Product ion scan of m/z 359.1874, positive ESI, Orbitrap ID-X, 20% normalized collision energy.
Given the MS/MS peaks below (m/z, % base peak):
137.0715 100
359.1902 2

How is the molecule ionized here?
[M+H]+
Molecule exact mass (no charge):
358.1805
Precursor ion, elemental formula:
C19H24FN4O2+
Elemental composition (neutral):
C19H23FN4O2
IHD?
10
Q: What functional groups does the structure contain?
amide; benzene ring; pyrazole; aryl fluoride
Resolved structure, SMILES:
CCc1c(C(=O)N2CCCN(C(=O)c3ccc(F)cc3)CC2)cnn1C
